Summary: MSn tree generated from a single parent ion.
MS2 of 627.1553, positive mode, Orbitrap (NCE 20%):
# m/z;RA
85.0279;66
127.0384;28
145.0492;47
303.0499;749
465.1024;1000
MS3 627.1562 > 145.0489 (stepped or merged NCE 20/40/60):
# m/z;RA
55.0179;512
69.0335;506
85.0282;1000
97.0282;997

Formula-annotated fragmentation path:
C27H31O17+ -(C21H22O13)-> C6H9O4+
How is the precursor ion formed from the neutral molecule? [M+H]+
Which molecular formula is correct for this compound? C27H30O17
Biosynthetic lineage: Shikimates and Phenylpropanoids / Flavonoids
What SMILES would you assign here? O=c1c(OC2OC(CO)C(O)C(O)C2O)c(-c2ccc(O)cc2)oc2c(OC3OC(CO)C(O)C(O)C3O)c(O)cc(O)c12
Which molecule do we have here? Linocinamarin
Which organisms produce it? Rhodiola rosea
